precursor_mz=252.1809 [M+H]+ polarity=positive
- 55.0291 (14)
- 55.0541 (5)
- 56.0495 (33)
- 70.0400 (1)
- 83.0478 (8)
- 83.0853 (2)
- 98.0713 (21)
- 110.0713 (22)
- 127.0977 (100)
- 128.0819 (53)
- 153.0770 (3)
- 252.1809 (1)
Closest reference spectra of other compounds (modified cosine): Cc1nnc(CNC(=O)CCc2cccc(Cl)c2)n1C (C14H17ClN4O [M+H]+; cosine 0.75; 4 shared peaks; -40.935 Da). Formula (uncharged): C12H21N5O. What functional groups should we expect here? urea. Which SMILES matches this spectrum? CCc1n[nH]c(CNC(=O)NC2(C)CCCC2)n1. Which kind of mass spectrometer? Orbitrap ID-X, MSn scans merged into one pseudo-MS2. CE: NCE 15/20/40/60 merged.
